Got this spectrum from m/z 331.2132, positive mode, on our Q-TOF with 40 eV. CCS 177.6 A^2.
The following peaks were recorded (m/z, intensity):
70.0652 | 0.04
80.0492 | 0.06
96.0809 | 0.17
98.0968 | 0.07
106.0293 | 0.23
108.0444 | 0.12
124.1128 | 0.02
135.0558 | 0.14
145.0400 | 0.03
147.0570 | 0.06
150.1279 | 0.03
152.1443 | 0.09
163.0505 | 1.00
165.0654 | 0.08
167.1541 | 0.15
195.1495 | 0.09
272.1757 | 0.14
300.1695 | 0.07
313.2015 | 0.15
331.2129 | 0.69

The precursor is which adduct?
[M+H]+
Neutral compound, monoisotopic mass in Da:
330.2056
Which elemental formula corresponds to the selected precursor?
C18H27N4O2+
Which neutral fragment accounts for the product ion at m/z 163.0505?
C10H20N2
Give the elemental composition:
C18H26N4O2
Assigned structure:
CNC(=O)c1ccc(C(=O)N2CCC(C3CCN(C)CC3)C2)cn1
